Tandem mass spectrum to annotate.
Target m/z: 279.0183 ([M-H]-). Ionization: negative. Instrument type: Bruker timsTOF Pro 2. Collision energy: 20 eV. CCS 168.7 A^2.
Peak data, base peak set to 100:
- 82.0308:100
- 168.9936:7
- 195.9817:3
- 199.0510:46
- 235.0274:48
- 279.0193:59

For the [M-H]- case the neutral comes to 279.0183 + 1.0073 = 280.0256 Da.
formula_candidates=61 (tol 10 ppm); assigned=C12H9ClN2O4; error=+1.8 ppm; rdbe=9
Subformula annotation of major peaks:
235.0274 C11H8ClN2O2-, loss of carbon dioxide (CO2)
199.0510 C11H7N2O2-, loss of CHClO2
82.0308 C4H4NO-, loss of C8H4ClNO3
Fragment-to-structure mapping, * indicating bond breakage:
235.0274 *c1cc(Cl)cc(NC(=O)c2cc(C)on2)c1
199.0510 *c1cc(*)cc(NC(=O)c2cc(C)on2)c1
82.0308 *c1cc(C)on1
Which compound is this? 3-chloro-5-(5-methyl-1,2-oxazole-3-amido)benzoic acid, C12H9ClN2O4, SMILES Cc1cc(C(=O)Nc2cc(Cl)cc(C(=O)O)c2)no1.
